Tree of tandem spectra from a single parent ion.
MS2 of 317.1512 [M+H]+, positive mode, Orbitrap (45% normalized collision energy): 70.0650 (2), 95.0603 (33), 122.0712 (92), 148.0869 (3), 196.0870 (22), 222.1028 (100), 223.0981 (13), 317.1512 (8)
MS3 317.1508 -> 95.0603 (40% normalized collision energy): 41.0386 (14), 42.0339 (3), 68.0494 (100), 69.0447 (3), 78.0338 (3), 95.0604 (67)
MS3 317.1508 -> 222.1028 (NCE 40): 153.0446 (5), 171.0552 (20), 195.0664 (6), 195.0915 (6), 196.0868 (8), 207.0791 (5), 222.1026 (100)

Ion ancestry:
C18H17N6+ -(C4H5N3)-> C14H12N3+
Q: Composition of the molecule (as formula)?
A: C18H16N6
Q: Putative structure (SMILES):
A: C(#N)c1cc2ccccc2nc1N1CCN(c2ccncn2)CC1
